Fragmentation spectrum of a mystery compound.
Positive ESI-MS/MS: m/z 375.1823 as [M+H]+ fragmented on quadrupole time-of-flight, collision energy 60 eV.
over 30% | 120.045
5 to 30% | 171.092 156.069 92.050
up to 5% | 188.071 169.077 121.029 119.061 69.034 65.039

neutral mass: 374.1743
formula: C22H22N4O2
smiles: O=C(Nc1ccc(C(=O)N2CCCC2c2nc3ccccc3[nH]2)cc1)C1CC1
